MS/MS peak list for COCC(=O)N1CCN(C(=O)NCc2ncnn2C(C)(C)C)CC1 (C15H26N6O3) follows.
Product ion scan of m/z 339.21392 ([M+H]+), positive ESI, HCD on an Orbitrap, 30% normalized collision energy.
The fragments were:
mz = 116.07069,125.04583,159.11287,181.10858,283.15186
relative abundance = 3,44,100,6,9
annotation = C5H10NO2+,C4H5N4O+,C7H15N2O2+,C8H13N4O+,C11H19N6O3+
